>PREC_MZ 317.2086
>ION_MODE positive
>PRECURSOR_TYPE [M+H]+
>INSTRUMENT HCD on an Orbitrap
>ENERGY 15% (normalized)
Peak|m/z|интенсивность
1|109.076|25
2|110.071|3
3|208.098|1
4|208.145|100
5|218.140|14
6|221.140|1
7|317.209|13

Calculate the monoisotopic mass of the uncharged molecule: 316.2012. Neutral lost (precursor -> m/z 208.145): C5H7N3. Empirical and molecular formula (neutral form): C16H24N6O. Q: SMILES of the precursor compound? n12c(nnc1C1CC(OC)CN1Cc1cnn(CC)c1)CCC2.
